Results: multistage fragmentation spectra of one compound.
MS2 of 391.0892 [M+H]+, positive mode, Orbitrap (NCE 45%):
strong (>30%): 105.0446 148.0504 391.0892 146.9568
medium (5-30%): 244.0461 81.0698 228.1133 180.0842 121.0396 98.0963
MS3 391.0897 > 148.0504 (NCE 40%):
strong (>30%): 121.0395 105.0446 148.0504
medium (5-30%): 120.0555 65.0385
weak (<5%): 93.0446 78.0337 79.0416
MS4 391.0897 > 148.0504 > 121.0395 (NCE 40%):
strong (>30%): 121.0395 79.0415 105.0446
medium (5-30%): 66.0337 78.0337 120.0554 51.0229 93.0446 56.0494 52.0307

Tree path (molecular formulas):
C17H19N4O3S2+ -(C10H13NO2S2)-> C7H6N3O+ -(CHN)-> C6H5N2O+
Determine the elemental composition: C17H18N4O3S2
Give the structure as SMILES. O=S(=O)(NC1(c2nc(-c3cccnc3)no2)CCCCC1)c1cccs1
